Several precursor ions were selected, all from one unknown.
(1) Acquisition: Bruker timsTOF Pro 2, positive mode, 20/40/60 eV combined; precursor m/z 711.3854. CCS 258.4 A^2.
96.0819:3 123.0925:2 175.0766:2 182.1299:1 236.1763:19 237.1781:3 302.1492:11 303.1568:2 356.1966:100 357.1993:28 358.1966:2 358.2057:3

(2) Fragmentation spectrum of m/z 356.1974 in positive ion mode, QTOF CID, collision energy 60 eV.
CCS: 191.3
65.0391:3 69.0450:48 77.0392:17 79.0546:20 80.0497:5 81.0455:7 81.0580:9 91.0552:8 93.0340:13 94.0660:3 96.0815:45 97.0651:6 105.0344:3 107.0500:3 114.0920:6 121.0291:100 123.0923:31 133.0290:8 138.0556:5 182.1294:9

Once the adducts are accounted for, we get 355.1891 from 711.3854 as [2M+H]+; 355.1901 from 356.1974 as [M+H]+.
FORMULA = C20H25N3O3
FRAGMENTS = from the [M+H]+ precursor, 123.0923 C7H11N2+; 121.0291 C7H5O2+; 96.0815 C6H10N+; 79.0546 C6H7+; 69.0450 C3H5N2+
NAME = rac-2-(cyclopropylmethoxy)-N-[(1R,2R)-2-hydroxy-4-[(1H-imidazol-1-yl)methyl]cyclopentyl]benzamide
SMILES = c1cncn1CC1CC(O)C(NC(=O)c2ccccc2OCC2CC2)C1
